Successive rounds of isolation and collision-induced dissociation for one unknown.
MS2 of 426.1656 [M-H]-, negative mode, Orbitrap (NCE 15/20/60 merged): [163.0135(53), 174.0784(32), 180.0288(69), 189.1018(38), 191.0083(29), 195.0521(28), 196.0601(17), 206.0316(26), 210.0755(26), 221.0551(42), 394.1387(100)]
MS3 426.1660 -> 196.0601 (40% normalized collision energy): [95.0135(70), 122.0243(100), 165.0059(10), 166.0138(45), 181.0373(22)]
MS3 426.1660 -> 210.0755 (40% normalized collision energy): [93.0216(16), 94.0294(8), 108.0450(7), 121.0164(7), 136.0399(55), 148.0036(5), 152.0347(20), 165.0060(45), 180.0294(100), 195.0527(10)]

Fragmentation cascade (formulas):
C22H24N3O6- -(C13H14N2O2)-> C9H10NO4-
What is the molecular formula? C22H25N3O6. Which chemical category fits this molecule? Benzenoids > Benzene and substituted derivatives > Benzoic acids and derivatives. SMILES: COC(=O)c1cc(OC)c(OC)cc1NC(=O)NCCc1c[nH]c2ccc(OC)cc12.
